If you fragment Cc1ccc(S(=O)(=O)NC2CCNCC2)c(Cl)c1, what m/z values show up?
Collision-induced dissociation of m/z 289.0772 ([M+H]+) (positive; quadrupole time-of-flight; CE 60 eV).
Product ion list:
67.0544(3) <C5H7+>
82.0650(21) <C5H8N+>
84.0807(100) <C5H10N+>
89.0388(10) <C7H5+>
99.0001(11)
125.0154(18) <C7H6Cl+>
Ion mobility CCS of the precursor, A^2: 164.3
